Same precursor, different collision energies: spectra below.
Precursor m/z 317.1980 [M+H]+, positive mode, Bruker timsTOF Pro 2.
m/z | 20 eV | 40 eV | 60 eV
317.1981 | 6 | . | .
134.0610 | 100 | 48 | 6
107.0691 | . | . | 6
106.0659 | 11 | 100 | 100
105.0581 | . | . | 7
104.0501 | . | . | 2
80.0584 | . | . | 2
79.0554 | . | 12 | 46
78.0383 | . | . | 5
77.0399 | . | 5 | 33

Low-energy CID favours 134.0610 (C8H8NO+), whereas high-energy CID favours 106.0659 (C7H8N+).
- Assign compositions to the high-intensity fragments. 134.0610 C8H8NO+, 106.0659 C7H8N+, 79.0554 C6H7+, 77.0399 C6H5+
- What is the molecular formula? C17H24N4O2
- Any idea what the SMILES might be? C1CC1c1[nH]ccc1C(=O)N1CCC2C(C1)NC(=O)N2C(C)C
